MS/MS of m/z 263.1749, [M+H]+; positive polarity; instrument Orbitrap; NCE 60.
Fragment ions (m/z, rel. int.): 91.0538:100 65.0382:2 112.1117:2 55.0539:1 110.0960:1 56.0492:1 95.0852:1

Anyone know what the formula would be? C15H22N2O2. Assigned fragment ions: 91.0538 C7H7+. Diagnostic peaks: 91.0538 = benzyl/tropylium. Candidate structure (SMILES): CC1(C)CC(N)CN(C(=O)OCc2ccccc2)C1. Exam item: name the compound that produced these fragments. Benzyl (S)-5-amino-3,3-dimethylpiperidine-1-carboxylate.
